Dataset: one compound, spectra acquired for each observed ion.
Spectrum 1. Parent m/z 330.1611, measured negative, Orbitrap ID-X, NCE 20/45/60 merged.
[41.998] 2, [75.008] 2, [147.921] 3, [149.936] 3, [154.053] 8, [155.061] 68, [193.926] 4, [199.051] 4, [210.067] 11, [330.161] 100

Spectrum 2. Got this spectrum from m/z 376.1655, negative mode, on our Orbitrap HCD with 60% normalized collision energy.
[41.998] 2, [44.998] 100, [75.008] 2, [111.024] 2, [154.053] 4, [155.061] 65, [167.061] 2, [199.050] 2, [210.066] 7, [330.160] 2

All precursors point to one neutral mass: 331.1684 from 330.1611 as [M-H]-; 331.1673 from 376.1655 as [M+HCOO]-.
1. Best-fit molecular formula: C21H21N3O
2. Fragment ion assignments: from the [M-H]- precursor, 210.067 C12H8N3O-; 155.061 C10H7N2-; 154.053 C10H6N2-
3. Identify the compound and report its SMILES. CCCc1ccc(C(=O)NCc2cccnc2-c2ccncc2)cc1
4. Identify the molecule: N-([2,4'-bipyridin]-3-ylmethyl)-4-propylbenzamide
